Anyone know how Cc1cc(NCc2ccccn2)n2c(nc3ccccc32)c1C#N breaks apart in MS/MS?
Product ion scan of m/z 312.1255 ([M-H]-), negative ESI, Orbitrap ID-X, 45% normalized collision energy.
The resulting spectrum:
HIGH [30-100%]: 312.1243 [C19H14N5-] 220.0743 [C13H8N4-] 206.0713 [C13H8N3-] 193.0634 [C12H7N3-]
MID [5-30%]: 168.0553
